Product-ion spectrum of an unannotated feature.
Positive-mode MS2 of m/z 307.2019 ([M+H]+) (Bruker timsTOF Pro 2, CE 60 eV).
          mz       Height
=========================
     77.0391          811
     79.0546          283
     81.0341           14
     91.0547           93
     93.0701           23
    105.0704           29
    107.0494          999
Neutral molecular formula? C17H26N2O3. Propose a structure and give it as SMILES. C(c1cccc(OCC(C)C)c1)N1CCOC(C(=O)NC)C1. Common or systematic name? N-methyl-4-{[3-(2-methylpropoxy)phenyl]methyl}morpholine-2-carboxamide.
